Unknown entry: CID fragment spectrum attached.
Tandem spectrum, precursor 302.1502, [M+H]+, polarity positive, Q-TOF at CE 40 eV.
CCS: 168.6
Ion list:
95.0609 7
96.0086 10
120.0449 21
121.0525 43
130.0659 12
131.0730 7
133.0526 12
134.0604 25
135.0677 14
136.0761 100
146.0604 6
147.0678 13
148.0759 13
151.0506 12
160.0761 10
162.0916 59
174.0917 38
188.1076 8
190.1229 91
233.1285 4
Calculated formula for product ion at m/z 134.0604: C8H8NO+
What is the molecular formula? C16H19N3O3
Detected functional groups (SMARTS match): amide, methoxy, aniline nitrogen, benzene ring, piperidine
Proposed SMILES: COc1ccccc1N1CCC(NC(=O)c2ccon2)CC1
